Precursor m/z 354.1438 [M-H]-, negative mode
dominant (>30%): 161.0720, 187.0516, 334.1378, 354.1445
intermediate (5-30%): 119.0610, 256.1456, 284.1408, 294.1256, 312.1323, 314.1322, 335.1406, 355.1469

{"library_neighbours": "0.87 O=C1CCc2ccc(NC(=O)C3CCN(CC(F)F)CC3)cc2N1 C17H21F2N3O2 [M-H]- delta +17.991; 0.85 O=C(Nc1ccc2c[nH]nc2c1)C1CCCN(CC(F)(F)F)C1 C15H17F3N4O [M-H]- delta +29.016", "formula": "C17H20F3N3O2", "smiles": "O=C1CCc2ccc(NC(=O)C3CCN(CC(F)(F)F)CC3)cc2N1", "name": "N-(2-oxo-1,2,3,4-tetrahydroquinolin-7-yl)-1-(2,2,2-trifluoroethyl)piperidine-4-carboxamide", "instrument": "Bruker timsTOF Pro 2", "collision_energy": "40 eV", "ccs": "187.9"}
